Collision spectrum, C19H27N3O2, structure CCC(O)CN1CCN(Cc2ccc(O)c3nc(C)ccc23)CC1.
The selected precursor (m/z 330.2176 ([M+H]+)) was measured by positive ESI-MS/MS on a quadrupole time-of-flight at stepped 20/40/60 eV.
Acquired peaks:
mass/charge | 174.0922 | 172.0766 | 159.1499 | 144.0813
relative abundance | 28 | 1000 | 132 | 60
